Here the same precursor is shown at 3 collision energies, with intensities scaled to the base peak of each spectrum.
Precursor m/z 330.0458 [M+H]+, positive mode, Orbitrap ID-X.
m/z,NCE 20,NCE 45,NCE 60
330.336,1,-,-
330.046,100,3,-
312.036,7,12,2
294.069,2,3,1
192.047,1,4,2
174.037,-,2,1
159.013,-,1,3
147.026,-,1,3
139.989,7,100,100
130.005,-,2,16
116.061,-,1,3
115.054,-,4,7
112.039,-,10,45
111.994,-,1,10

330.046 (C16H13ClN3OS+) rules the low-energy spectrum, and 139.989 (C6H3ClNO+) rules the high-energy one.
Formula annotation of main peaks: 312.036 C16H11ClN3S+; 139.989 C6H3ClNO+; 111.994 C5H3ClN+. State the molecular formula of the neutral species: C16H12ClN3OS. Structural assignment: Cc1sc(NC(=O)c2cccnc2Cl)nc1-c1ccccc1.
